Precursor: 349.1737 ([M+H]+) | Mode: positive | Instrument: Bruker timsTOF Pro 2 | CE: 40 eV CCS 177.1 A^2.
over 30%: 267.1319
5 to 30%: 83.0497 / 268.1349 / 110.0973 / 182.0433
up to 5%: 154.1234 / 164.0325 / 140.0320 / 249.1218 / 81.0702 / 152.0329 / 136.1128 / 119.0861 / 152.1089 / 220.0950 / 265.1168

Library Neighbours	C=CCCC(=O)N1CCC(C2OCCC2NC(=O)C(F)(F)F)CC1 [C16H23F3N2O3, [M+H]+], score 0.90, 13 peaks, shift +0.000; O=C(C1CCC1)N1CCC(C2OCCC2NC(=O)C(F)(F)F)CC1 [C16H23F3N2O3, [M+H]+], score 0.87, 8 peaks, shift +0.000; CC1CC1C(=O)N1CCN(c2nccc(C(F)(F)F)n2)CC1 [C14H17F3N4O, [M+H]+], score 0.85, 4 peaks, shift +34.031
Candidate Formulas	C16H23F3N2O3 (+1.0 ppm), C14H23ClF2N6 (+6.7 ppm), C19H28N2S2 (-8.5 ppm); 53 CHNOPSFCl formulas within 10 ppm
Formula	C16H23F3N2O3
Groups	amide, piperidine, trifluoromethyl
Smiles	CC1CC1C(=O)N1CCC(C2OCCC2NC(=O)C(F)(F)F)CC1
